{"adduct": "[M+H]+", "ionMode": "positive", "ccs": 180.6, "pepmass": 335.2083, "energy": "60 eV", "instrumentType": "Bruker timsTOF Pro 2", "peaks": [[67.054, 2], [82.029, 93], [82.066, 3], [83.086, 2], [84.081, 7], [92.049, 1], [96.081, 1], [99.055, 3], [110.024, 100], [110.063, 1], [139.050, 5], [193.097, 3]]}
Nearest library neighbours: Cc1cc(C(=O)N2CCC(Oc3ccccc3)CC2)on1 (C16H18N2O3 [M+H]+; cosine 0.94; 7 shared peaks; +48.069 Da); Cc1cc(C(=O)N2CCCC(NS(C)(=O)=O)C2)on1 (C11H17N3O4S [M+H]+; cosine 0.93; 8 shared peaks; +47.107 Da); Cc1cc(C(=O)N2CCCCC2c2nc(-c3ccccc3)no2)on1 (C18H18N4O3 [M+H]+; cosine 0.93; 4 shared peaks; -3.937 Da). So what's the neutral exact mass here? 334.2005. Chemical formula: C17H26N4O3. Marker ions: 84.081 = tetrahydropyridinium (piperidine type). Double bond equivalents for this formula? 7. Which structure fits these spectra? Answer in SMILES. Cc1cc(C(=O)N2CCC(NC(=O)NC3CCCCC3)CC2)on1. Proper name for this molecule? 1-cyclohexyl-3-[1-(3-methyl-1,2-oxazole-5-carbonyl)piperidin-4-yl]urea.
